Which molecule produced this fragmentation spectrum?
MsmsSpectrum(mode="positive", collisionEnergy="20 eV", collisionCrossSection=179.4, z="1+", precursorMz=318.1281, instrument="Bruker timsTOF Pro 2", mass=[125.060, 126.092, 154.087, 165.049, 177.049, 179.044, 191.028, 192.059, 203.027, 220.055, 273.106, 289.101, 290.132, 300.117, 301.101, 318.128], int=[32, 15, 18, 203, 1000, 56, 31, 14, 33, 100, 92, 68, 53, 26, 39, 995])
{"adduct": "[M+H]+", "formula": "C16H19N3O2S", "smiles": "Cc1ccc2nc(NC(=O)C3NCC34CCOCC4)sc2c1"}
